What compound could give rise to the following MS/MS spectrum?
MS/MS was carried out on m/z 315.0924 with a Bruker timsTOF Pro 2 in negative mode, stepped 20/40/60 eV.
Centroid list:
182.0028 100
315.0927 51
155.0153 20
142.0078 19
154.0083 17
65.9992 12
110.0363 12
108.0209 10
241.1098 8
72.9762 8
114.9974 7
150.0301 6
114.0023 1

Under [M-H]-, neutral M equals 315.0924 + 1.0073 = 316.0997 Da.
Even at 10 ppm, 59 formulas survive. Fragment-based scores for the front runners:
C15H16N4O2S +0.9 ppm, 100%
C12H17FN4O3S -2.7 ppm, 100%
C10H17ClN8S +3.6 ppm, 97%
C10H16F4N4OS +5.0 ppm, 100%
Tied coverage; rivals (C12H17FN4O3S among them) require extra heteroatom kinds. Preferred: C15H16N4O2S, +0.9 ppm, RDBE 10.
Annotated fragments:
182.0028 C6H4N3O2S-, loss of C9H11N
154.0083 C5H4N3OS-, loss of C10H11NO
142.0078 C4H4N3OS-, loss of C11H11NO
110.0363 C4H4N3O-, loss of C11H11NOS
108.0209 C4H2N3O-, loss of C11H13NOS
72.9762 C2HOS-, loss of C13H14N4O
Portions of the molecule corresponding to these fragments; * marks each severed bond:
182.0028 *C(=O)CSc1nc(N)cc(=O)[nH]1
154.0083 *CSc1nc(N)cc(=O)[nH]1
142.0078 *Sc1nc(N)cc(=O)[nH]1
110.0363 *c1nc(N)cc(=O)[nH]1
Formula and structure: C15H16N4O2S; Nc1cc(=O)[nH]c(SCC(=O)N2CCc3ccccc3C2)n1
